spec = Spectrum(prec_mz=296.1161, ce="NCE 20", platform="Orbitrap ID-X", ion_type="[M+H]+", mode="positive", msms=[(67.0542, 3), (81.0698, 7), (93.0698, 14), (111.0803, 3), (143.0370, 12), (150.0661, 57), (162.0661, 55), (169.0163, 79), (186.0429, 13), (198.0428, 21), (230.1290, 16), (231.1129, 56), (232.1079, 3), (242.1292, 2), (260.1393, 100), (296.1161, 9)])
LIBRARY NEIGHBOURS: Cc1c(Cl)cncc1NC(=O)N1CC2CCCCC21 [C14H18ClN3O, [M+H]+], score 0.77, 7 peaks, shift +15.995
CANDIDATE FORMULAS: C14H18ClN3O2 (+0.2 ppm), C11H21NO6S (-0.5 ppm), C7H17F4N5OS (-0.6 ppm), C7H18ClN9S (-2.1 ppm); 14 CHNOPSFCl formulas within 5 ppm
FORMULA: C14H18ClN3O2
SMILES: C1CC2(CCOCC2)N1C(=O)Nc1cncc(Cl)c1C
